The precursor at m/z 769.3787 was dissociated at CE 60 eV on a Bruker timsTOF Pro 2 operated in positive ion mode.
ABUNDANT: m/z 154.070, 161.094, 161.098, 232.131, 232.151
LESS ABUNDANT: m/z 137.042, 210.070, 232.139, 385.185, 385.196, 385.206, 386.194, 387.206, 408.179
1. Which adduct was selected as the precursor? [2M+H]+
2. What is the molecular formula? C22H28N2O2S
3. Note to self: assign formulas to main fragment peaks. 232.131 C14H18NO2+, 137.042 C8H9S+
4. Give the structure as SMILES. CC(C)(C)c1ccc(C(=O)NCCC(=O)N2CCCC2c2cccs2)cc1
5. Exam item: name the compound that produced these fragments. 4-tert-butyl-N-{3-oxo-3-[2-(thiophen-2-yl)pyrrolidin-1-yl]propyl}benzamide
